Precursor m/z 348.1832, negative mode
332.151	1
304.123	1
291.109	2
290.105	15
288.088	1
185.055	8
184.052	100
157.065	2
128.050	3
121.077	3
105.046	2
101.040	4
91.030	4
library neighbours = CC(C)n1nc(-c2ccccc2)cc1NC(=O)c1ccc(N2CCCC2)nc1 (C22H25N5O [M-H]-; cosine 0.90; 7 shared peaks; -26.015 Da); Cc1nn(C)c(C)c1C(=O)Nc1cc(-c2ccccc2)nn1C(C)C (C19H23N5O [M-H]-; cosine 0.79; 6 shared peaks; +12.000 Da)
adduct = [M-H]-
neutral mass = 349.1903
candidate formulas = C20H23N5O (+0.6 ppm), C19H27NO5 (+4.4 ppm), C14H25F2N5O3 (-5.9 ppm), C18H33Cl2NO (-9.9 ppm); 31 CHNOPSFCl formulas within 10 ppm
formula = C20H23N5O
rdbe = 12
smiles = CC(C)n1nc(-c2ccccc2)cc1NC(=O)c1ccc(N(C)C)nc1
instrument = Bruker timsTOF Pro 2
collision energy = 60 eV
ccs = 198.8
